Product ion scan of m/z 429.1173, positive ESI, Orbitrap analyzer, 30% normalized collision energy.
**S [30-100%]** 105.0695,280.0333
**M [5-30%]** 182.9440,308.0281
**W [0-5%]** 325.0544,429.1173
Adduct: [M+H]+. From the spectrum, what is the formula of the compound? C22H25BrN2O2. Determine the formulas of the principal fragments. 325.0544 C14H18BrN2O2+, 308.0281 C14H15BrNO2+, 280.0333 C13H15BrNO+, 182.9440 C7H4BrO+, 105.0695 C8H9+. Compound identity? 1-(3-bromobenzoyl)-3-methyl-N-[(4-methylphenyl)methyl]piperidine-3-carboxamide. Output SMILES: Cc1ccc(CNC(=O)C2(C)CCCN(C(=O)c3cccc(Br)c3)C2)cc1.
